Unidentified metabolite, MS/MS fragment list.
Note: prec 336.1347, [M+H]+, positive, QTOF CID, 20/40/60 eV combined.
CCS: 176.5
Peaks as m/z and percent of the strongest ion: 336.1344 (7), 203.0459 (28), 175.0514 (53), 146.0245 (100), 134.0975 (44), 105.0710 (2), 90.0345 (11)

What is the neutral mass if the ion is [M+H]+? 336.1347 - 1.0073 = 335.1274 Da.
60 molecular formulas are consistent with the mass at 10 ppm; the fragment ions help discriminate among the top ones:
C12H17N9OS -0.8 ppm, 100%
C19H17N3O3 +1.3 ppm, 100%
C16H18FN3O4 -2.1 ppm, 100%
C14H18ClN7O +3.8 ppm, 100%
Tied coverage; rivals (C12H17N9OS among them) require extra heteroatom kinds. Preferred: C19H17N3O3, +1.3 ppm, RDBE 13.
Diagnostic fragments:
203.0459 C10H7N2O3+, loss of C9H11N
175.0514 C9H7N2O2+, loss of C10H11NO
146.0245 C8H4NO2+, loss of C11H14N2O
134.0975 C9H12N+, loss of C10H6N2O3
Cleavage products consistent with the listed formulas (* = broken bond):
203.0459 *C(=O)Cn1c(=O)[nH]c2ccccc2c1=O
175.0514 *Cn1c(=O)[nH]c2ccccc2c1=O
134.0975 *N1CCc2ccccc2C1
Correct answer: O=C(Cn1c(=O)[nH]c2ccccc2c1=O)N1CCc2ccccc2C1 with formula C19H17N3O3
